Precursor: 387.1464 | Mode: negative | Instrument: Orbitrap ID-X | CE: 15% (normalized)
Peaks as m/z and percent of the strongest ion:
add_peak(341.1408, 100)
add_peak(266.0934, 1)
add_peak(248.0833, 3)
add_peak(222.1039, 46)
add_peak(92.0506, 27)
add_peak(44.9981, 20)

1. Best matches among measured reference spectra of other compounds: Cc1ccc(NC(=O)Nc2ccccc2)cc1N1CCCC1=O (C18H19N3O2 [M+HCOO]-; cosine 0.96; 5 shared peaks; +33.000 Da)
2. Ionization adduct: [M+HCOO]-
3. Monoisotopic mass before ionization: 342.1481
4. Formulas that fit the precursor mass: C21H18N4O (+0.4 ppm), C11H16F2N10O (+1.6 ppm), C13H22N6O3S (+2.3 ppm), C12H27ClN4O3S (-3.0 ppm); 31 CHNOPSFCl formulas within 5 ppm
5. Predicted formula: C21H18N4O
6. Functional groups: urea; benzene ring; pyridine; imidazole
7. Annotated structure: Cc1ccn2cc(-c3cccc(NC(=O)Nc4ccccc4)c3)nc2c1
